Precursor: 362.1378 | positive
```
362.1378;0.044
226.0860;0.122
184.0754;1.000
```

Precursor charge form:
[M+H]+
Formula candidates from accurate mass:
C17H20ClN5O2 (-0.1 ppm), C16H28NO2PS2 (+1.7 ppm), C22H19NO4 (-2.4 ppm), C14H26ClF2NO3S (+4.2 ppm), C20H18F3NO2 (+4.3 ppm); 41 CHNOPSFCl formulas within 5 ppm
Suggest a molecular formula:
C22H19NO4
Can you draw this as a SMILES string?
CC(=O)Oc1ccc(C(c2ccc(OC(C)=O)cc2)c2ccccn2)cc1
What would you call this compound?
bisacodyl
Instrument:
Orbitrap ID-X
Which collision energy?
30% (normalized)
